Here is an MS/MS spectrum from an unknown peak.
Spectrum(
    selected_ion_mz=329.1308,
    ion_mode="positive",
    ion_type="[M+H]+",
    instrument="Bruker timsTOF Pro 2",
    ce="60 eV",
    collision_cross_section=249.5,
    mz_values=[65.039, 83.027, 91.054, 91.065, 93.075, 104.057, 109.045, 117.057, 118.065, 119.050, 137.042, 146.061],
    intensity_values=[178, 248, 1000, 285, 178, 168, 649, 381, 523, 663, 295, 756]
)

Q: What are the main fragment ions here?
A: 146.061 C9H8NO+, 119.050 C8H7O+, 91.054 C7H7+
Q: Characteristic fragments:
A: 109.045 = fluorobenzyl, 91.054 = benzyl/tropylium
Q: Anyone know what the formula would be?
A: C18H17FN2O3
Q: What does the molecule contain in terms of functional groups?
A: urea; benzene ring; aryl fluoride
Q: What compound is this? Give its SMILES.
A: O=C(NCc1cc(F)cc2c1OCOC2)N1Cc2ccccc2C1
Q: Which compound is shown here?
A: N-[(6-fluoro-2,4-dihydro-1,3-benzodioxin-8-yl)methyl]-2,3-dihydro-1H-isoindole-2-carboxamide
